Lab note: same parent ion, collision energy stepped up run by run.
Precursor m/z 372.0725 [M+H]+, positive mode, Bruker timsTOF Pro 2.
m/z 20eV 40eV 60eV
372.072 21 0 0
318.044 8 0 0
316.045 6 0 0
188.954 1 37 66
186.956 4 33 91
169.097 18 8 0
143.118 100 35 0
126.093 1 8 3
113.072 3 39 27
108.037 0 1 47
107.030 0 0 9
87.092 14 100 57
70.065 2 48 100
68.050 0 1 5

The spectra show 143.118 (C7H15N2O+) as the strongest signal at low energy, with 70.065 (C4H8N+) taking its place at high energy.
fragments	186.956 C7H5BrF+; 169.097 C8H13N2O2+; 143.118 C7H15N2O+; 113.072 C5H9N2O+; 108.037 C7H5F+; 87.092 C4H11N2+; 70.065 C4H8N+
formula	C15H19BrFN3O2
smiles	CCC(=O)N1CCC(NC(=O)NCc2ccc(Br)c(F)c2)C1
